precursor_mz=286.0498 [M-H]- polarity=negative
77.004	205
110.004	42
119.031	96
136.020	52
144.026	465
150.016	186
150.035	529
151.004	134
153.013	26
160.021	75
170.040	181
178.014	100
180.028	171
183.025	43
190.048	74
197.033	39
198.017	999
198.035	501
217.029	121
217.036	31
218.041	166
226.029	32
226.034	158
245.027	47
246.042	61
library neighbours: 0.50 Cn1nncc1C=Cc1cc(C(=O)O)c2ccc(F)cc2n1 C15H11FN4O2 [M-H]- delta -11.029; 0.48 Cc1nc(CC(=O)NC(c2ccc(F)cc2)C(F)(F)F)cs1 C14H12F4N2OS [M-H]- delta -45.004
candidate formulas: C13H9F4NO2 (+0.5 ppm), C9H11FN5O3P (-4.5 ppm), C12H15FNO2PS (+8.9 ppm); 45 CHNOPSFCl formulas within 10 ppm
formula: C13H9F4NO2
smiles: O=C(NC(c1ccc(F)cc1)C(F)(F)F)c1ccco1
instrument: Bruker timsTOF Pro 2
collision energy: 40 eV
ccs: 157.4
